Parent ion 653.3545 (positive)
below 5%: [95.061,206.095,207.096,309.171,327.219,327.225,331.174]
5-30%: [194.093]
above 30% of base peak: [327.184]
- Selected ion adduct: [2M+H]+
- Neutral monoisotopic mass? 326.1743
- Which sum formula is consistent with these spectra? C18H22N4O2
- Fragment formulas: 194.093 C9H12N3O2+
- Structural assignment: CCc1ccc(N2CC(C(=O)NCCc3ncc[nH]3)CC2=O)cc1
- MS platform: Bruker timsTOF Pro 2
- Collision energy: 20/40/60 eV combined
- CCS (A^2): 238.3
